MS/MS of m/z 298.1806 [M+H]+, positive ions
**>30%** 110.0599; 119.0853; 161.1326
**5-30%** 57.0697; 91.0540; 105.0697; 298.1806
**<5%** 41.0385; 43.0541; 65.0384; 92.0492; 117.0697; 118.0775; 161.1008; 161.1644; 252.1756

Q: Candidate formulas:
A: C12H23N7S (-0.8 ppm), C10H25FN5O2P (+1.1 ppm), C19H23NO2 (+1.5 ppm), C13H29Cl2N3 (-1.8 ppm); 11 CHNOPSFCl formulas within 5 ppm
Q: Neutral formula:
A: C19H23NO2
Q: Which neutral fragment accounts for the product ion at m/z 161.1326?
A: C7H7NO2
Q: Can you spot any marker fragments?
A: 91.0540 = benzyl/tropylium, 57.0697 = butyl cation
Q: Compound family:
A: Prenol lipids / Monoterpenoids
Q: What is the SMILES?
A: c1cc(C(C)C(=O)OCc2ccccn2)ccc1CC(C)C
Q: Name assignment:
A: ibuprofen piconol
Q: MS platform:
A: Orbitrap ID-X
Q: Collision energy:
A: stepped or merged NCE 20/30/60
